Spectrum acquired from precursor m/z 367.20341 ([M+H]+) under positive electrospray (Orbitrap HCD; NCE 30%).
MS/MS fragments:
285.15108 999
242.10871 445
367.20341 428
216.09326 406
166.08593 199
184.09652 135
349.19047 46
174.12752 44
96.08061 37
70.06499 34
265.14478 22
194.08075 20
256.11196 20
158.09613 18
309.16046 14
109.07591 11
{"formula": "C20H23FN6", "groups": "tertiary amine, benzene ring, piperazine, pyrazole, pyrimidine, aryl fluoride", "smiles": "Cc1cnn(CCN2CCN(c3ncnc(-c4ccccc4)c3F)CC2)c1"}
